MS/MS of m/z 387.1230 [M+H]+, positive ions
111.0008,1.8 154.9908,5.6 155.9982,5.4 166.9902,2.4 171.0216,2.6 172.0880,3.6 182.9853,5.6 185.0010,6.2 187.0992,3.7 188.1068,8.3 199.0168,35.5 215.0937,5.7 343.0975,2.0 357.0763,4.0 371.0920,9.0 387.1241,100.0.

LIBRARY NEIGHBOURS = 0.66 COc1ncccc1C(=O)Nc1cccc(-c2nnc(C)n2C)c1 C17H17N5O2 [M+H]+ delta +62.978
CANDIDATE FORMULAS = C19H19ClN4O3 (+3.0 ppm), C16H29Cl2O4P (-6.0 ppm), C12H16ClFN10O2 (+7.0 ppm); 152 CHNOPSFCl formulas within 10 ppm
FORMULA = C19H19ClN4O3
FRAGMENTS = 371.0920 C18H16ClN4O3+, 185.0010 C8H6ClO3+, 154.9908 C7H4ClO2+
SMILES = COc1cc(C(=O)Nc2cc(-c3n[nH]c(C)n3)ccc2C)cc(Cl)c1OC
INSTRUMENT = Bruker timsTOF Pro 2
COLLISION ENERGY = 20/40/60 eV combined
CCS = 202.3
